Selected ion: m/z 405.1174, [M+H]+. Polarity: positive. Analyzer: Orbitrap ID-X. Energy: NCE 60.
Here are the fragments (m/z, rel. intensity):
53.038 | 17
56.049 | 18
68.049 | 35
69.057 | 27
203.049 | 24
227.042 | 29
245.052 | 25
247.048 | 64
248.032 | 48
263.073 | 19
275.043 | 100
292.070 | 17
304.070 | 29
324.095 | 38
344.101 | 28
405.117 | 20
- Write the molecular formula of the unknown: C19H15F3N4O3
- SMILES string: NC1CCN(c2nc3c(cc2F)c(=O)c(C(=O)O)cn3-c2ccc(F)cc2F)C1
- Identify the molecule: Tosufloxacin
